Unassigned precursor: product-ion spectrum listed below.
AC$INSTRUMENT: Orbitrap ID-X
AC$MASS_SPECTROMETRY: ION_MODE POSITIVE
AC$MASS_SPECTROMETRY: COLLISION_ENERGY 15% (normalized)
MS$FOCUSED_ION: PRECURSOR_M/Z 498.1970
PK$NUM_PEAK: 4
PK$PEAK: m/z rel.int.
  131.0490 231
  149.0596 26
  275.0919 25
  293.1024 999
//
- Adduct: [M+NH4]+
- Determine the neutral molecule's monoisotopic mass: 480.1632
- Calculated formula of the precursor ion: C23H32NO11+
- Give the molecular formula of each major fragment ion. 293.1024 C15H17O6+; 131.0490 C9H7O+
- Calculated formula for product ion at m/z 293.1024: C15H17O6+
- Proposed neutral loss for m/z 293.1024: C8H15NO5
- What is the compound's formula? C23H28O11
- Equivalents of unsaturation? 10
- What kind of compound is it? Fatty Acyls / Fatty acyl glycosides
- Structural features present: ester, alcohol, methoxy, glycoside, benzene ring
- Connectivity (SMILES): COC(=O)C1=CC(O)C(O)C(OC2OC(CO)C(O)C(O)C2OC(=O)C=Cc2ccccc2)C1
